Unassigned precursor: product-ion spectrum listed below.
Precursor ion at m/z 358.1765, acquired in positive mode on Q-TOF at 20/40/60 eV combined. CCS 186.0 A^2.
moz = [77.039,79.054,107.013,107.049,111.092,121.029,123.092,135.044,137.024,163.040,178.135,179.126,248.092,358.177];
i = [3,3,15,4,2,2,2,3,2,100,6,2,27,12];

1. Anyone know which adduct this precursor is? [M+H]+
2. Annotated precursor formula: C19H24N3O4+
3. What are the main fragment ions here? 248.092 C13H14NO4+, 163.040 C9H7O3+, 107.013 C6H3O2+
4. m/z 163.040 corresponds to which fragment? C9H7O3+
5. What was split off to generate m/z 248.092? C6H10N2
6. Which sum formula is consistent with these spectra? C19H23N3O4
7. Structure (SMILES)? Cc1nn(C)c(C)c1C1OCCC1NC(=O)c1cccc2c1OCCO2
